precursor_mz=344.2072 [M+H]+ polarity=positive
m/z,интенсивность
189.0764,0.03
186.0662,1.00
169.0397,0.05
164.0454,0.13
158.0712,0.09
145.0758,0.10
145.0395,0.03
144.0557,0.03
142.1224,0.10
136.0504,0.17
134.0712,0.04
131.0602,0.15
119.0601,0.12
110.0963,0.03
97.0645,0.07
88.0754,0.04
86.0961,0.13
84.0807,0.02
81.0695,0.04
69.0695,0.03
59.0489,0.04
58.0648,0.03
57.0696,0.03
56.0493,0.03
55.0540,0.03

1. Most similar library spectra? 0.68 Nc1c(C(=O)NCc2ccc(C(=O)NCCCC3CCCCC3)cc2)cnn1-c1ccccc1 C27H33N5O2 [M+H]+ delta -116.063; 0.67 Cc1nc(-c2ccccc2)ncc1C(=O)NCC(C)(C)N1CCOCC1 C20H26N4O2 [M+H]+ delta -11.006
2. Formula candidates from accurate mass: C13H26ClN9 (-0.1 ppm), C18H33NOS2 (-1.3 ppm), C18H25N5O2 (-2.6 ppm), C9H27FN9O2P (-3.0 ppm), C10H27ClFN9O (-3.5 ppm); 15 CHNOPSFCl formulas within 5 ppm
3. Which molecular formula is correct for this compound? C18H25N5O2
4. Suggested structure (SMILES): COCCN1CCC(NC(=O)c2cnn(-c3ccccc3)c2N)CC1
5. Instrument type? Orbitrap ID-X
6. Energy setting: 60% (normalized)
